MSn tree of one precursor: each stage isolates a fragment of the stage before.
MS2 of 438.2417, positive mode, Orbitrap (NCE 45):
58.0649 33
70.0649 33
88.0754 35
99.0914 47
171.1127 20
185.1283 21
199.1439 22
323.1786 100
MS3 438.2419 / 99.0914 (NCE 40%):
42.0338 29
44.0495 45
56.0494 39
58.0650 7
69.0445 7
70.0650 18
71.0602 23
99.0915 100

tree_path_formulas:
C22H36N3O4S+, minus C17H25NO4S gives C5H11N2+
Question: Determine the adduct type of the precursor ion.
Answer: [M+H]+
Question: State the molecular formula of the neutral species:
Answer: C22H35N3O4S
Question: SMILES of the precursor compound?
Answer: COCCN1CCC(N2CCCN(S(=O)(=O)c3c(C)c(C)cc(C)c3C)CC2)C1=O
Question: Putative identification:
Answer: 1-(2-METHOXYETHYL)-3-[4-(2,3,5,6-TETRAMETHYLBENZENESULFONYL)-1,4-DIAZEPAN-1-YL]PYRROLIDIN-2-ONE
